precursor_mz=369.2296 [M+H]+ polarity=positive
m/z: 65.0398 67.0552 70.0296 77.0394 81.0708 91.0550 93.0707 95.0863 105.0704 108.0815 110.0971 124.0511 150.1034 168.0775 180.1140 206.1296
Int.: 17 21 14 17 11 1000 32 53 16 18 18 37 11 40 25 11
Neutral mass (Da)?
368.2212
What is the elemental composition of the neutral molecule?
C21H28N4O2
State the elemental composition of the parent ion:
C21H29N4O2+
Which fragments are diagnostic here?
91.0550 = benzyl/tropylium
Contained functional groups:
amide; tertiary amine; benzene ring; piperazine
Which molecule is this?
1-benzyl-4-(5-ethyl-1,2,4-oxadiazole-3-carbonyl)-1,4-diazaspiro[5.5]undecane
Proposed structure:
CCc1nc(C(=O)N2CCN(Cc3ccccc3)C3(CCCCC3)C2)no1
Instrument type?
Bruker timsTOF Pro 2
Which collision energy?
60 eV
CCS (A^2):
193.8
